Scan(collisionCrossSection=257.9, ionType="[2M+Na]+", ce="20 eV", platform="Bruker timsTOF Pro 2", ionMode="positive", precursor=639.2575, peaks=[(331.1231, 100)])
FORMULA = C16H18F2N2O2
